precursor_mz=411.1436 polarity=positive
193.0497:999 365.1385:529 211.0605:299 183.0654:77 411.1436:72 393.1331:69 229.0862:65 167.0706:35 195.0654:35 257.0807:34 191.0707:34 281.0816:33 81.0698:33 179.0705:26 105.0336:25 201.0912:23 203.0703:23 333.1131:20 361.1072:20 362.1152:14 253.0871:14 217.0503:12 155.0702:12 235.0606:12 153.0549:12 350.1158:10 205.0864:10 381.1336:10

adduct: [M+H]+
formula: C23H22O7
precursor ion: C23H23O7+
instrument: Orbitrap ID-X
collision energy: 30% (normalized)
